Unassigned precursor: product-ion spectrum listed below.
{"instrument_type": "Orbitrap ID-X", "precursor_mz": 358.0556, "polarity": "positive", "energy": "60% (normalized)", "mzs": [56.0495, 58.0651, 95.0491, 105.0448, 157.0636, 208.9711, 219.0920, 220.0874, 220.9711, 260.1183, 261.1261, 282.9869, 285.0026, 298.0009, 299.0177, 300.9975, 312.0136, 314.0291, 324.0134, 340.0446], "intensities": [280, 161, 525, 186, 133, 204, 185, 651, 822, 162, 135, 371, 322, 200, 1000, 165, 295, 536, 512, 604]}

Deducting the [M+H]+ adduct from the precursor gives 358.0556 - 1.0073 = 357.0483 Da.
Allowing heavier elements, C17H16BrN3O fits at +1.8 ppm (RDBE 11).
Working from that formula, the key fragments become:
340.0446 C17H15BrN3+, loss of water (H2O)
324.0134 C16H11BrN3+, loss of CH6O
314.0291 C15H13BrN3+, loss of C2H4O
312.0136 C15H11BrN3+, loss of C2H6O
285.0026 C14H10BrN2+, loss of C3H7NO
282.9869 C14H8BrN2+, loss of C3H9NO
220.9711 C9H6BrN2+, loss of C8H11NO
Observed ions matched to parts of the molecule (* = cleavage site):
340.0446 *CCN(C)c1nc(-c2ccccc2)c2cc(Br)ccc2n1
324.0134 *CN(C)c1nc(-c2ccccc2)c2cc(Br)ccc2n1
314.0291 *N(C)c1nc(-c2ccccc2)c2cc(Br)ccc2n1
312.0136 *N(C)c1nc(-c2ccccc2)c2cc(Br)ccc2n1
Output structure CN(CCO)c1nc(-c2ccccc2)c2cc(Br)ccc2n1, formula C17H16BrN3O.
